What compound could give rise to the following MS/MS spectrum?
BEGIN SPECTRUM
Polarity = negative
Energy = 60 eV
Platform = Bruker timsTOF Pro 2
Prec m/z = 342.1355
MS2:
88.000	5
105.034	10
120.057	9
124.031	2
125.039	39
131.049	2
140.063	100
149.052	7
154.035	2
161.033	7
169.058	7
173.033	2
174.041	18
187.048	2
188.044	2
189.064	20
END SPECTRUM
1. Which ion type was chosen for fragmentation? [M-H]-
2. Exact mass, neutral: 343.1420
3. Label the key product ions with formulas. 189.064 C8H8F3N2-, 169.058 C8H7F2N2-, 161.033 C6H4F3N2-, 149.052 C8H6FN2-, 140.063 C6H7FN3-, 120.057 C6H6N3-, 105.034 C5H3N3-
4. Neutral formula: C15H17F4N5
5. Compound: 4-ethyl-5-fluoro-6-{4-[5-(trifluoromethyl)-1H-imidazol-2-yl]piperidin-1-yl}pyrimidine
6. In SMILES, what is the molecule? CCc1ncnc(N2CCC(c3ncc(C(F)(F)F)[nH]3)CC2)c1F
